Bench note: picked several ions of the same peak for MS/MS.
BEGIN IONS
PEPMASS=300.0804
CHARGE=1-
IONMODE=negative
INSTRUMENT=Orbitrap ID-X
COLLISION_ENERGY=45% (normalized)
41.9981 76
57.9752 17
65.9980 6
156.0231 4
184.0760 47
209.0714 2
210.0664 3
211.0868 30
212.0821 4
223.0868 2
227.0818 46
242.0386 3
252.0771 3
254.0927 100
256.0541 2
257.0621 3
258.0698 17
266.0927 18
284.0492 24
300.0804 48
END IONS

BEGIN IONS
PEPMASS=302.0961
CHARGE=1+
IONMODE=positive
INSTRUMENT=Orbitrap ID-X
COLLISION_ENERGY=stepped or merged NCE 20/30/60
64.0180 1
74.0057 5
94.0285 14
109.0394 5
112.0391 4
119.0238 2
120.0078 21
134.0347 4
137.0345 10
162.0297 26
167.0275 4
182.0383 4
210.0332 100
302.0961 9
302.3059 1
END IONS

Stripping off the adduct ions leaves 301.0877 from 300.0804 as [M-H]-, 301.0888 from 302.0961 as [M+H]+.
formula	C15H15N3O2S
fragments	from the [M+H]+ precursor, 210.0332 C8H8N3O2S+, 182.0383 C7H8N3OS+, 167.0275 C7H7N2OS+, 162.0297 C7H4N3O2+, 134.0347 C6H4N3O+
smiles	CSc1nc(=O)c2c([nH]1)NC(=O)CC2c1ccc(C)cc1
